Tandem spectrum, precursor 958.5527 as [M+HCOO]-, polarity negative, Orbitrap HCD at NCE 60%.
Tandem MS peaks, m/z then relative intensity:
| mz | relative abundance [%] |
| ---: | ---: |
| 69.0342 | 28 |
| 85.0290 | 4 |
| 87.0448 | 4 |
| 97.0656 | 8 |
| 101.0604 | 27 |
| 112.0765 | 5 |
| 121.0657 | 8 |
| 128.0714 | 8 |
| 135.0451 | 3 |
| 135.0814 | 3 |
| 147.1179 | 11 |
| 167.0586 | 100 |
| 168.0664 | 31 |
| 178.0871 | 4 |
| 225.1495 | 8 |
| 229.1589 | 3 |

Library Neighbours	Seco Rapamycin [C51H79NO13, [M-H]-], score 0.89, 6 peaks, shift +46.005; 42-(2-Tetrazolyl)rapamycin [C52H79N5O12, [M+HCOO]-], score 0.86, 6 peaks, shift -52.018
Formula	C51H79NO13
Precursor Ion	C52H80NO15-
Fragments	101.0604 C5H9O2-; 97.0656 C6H9O-; 87.0448 C4H7O2-; 85.0290 C4H5O2-; 69.0342 C4H5O-
